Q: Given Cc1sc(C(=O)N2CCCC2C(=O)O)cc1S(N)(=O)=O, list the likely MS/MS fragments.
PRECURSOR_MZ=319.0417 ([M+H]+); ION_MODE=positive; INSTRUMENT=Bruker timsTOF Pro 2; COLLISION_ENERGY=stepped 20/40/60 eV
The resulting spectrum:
DOMINANT, over 30% at m/z 94.9958 [C5H3S+] 203.9792 [C6H6NO3S2+].
INTERMEDIATE, 5 to 30% at m/z 70.0659 [C4H8N+] 158.9574 [C5H3O2S2+] 186.9524 [C6H3O3S2+] 273.0370 [C10H13N2O3S2+] 319.0425 [C11H15N2O5S2+].
MINOR, up to 5% at m/z 68.9801 122.9904 [C6H3OS+] 157.9496 [C5H2O2S2+].
Collision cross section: 171.9
